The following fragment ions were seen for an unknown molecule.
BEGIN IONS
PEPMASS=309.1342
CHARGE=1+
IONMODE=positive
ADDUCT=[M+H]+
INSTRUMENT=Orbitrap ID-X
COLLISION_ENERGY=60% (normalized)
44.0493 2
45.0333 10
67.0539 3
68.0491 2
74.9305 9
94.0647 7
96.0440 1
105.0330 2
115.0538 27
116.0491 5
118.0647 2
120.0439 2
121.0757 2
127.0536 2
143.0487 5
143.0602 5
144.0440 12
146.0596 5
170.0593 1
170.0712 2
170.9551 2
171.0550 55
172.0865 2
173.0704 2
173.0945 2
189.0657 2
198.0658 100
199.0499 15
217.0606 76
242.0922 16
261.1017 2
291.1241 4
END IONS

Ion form [M+H]+; neutral M computed as 309.1342 - 1.0073 = 308.1269.
Only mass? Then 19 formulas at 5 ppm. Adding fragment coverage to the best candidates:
C17H16N4O2 -1.3 ppm, 77%
C8H18FN8O2P -1.7 ppm, 76%
C9H18ClFN8O -2.2 ppm, 62%
C10H13FN10O +3.7 ppm, 67%
Fragment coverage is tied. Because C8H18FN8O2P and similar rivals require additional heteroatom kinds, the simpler C17H16N4O2 is chosen (-1.3 ppm; RDBE 12).
Going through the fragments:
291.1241 C17H15N4O+, loss of water (H2O)
242.0922 C13H12N3O2+, loss of C4H5N
199.0499 C11H7N2O2+, loss of C6H10N2
198.0658 C11H8N3O+, loss of C6H9NO
171.0550 C10H7N2O+, loss of C7H10N2O
143.0602 C9H7N2+, loss of C8H10N2O2
94.0647 C6H8N+, loss of C11H9N3O2
For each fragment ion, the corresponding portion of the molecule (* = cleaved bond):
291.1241 *Cc1c(-c2ccccc2*)n[nH]c1C(=O)NCCn1cccc1
242.0922 *CCNC(=O)c1[nH]nc2c1COc1ccccc1-2
199.0499 *C(=O)c1[nH]nc2c1COc1ccccc1-2
171.0550 *c1[nH]nc2c1COc1ccccc1-2
Match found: C17H16N4O2 / C1Oc2ccccc2-c2n[nH]c(C(=O)NCCn3cccc3)c21
